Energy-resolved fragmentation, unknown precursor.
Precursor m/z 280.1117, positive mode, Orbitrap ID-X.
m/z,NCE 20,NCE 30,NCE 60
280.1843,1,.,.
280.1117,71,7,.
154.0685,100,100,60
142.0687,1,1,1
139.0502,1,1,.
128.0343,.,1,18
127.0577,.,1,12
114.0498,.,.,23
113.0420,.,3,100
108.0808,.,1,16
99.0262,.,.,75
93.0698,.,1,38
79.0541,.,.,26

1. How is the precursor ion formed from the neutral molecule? [M+H]+
2. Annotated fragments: 154.0685 C8H12NS+
3. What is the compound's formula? C13H17N3O2S
4. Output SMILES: Cc1ocnc1C(=O)NCc1nc(C(C)(C)C)cs1
